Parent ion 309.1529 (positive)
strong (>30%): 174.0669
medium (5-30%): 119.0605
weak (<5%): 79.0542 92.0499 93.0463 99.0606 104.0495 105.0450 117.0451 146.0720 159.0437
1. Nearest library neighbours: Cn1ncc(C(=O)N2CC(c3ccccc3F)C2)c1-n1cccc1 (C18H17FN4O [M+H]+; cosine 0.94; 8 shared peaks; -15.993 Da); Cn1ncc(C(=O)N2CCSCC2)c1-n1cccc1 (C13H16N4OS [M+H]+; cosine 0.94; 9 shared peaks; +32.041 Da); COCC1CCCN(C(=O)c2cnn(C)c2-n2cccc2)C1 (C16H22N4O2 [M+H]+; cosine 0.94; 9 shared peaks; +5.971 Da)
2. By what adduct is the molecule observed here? [M+H]+
3. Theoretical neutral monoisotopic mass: 308.1449
4. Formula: C15H18F2N4O
5. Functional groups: amide; pyrazole
6. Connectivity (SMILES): Cn1ncc(C(=O)NC2CCC(F)(F)CC2)c1-n1cccc1
7. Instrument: Bruker timsTOF Pro 2
8. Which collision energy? 40 eV
9. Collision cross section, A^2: 170.2
